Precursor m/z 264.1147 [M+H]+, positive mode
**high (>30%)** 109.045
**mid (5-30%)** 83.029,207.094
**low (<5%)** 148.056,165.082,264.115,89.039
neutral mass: 263.1070
candidate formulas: C14H18NO2P (-0.3 ppm), C13H14FN3O2 (+1.6 ppm), C10H15F2N3O3 (-2.8 ppm), C7H16F3N3O4 (-7.1 ppm); 15 CHNOPSFCl formulas within 10 ppm
formula: C13H14FN3O2
diagnostic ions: 109.045 = fluorobenzyl
rdbe: 8
smiles: Cc1cc(NC(=O)N(C)Cc2ccc(F)cc2)no1
instrument: Bruker timsTOF Pro 2
collision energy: 20/40/60 eV combined
ccs: 154.2
